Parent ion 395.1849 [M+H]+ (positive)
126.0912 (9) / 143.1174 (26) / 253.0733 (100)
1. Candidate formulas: C10H29ClFN8O3P (+0.9 ppm), C19H27ClN4O3 (+1.2 ppm), C15H28FN4O5P (-1.3 ppm), C17H29ClF2N4S (+1.7 ppm), C17H32ClN2O4P (-3.0 ppm); 51 CHNOPSFCl formulas within 5 ppm
2. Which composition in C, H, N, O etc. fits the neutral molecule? C19H27ClN4O3
3. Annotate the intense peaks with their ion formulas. 253.0733 C12H14ClN2O2+, 143.1174 C7H15N2O+, 126.0912 C7H12NO+
4. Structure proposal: c1(OC)ccc(Cl)cc1N1CCC(NC(=O)N2CCC(CC(N)=O)CC2)C1
5. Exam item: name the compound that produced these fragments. 4-(carbamoylmethyl)-N-[1-(5-chloro-2-methoxyphenyl)pyrrolidin-3-yl]piperidine-1-carboxamide
6. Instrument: Orbitrap ID-X
7. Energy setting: 30% (normalized)
